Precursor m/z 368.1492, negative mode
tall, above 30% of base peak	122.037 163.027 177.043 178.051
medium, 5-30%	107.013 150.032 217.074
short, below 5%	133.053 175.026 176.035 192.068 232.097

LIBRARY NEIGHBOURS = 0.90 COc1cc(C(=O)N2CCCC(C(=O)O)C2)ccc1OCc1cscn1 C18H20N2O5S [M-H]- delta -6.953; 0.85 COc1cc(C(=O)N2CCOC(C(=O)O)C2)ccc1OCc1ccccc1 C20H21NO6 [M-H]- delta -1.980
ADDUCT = [M-H]-
NEUTRAL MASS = 369.1576
FORMULA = C21H23NO5
FRAGMENTS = 177.043 C9H7NO3-, 163.027 C8H5NO3-, 122.037 C7H6O2-
SMILES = COc1cc(C(=O)N2CCCC(C(=O)O)C2)ccc1OCc1ccccc1
INSTRUMENT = Bruker timsTOF Pro 2
COLLISION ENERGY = 60 eV
CCS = 198.5
